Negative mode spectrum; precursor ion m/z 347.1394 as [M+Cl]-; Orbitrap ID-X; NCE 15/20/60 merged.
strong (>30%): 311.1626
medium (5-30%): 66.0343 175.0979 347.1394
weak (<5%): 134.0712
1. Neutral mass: 312.1699
2. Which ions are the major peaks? 311.1626 C16H19N6O-; 66.0343 C4H4N-
3. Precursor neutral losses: ClH (hydrogen chloride) to 311.1626
4. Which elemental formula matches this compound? C16H20N6O
5. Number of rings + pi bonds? 10
6. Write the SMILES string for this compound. Cc1nn(C)c(C)c1-c1cc(C(=O)NCCn2cccc2)[nH]n1
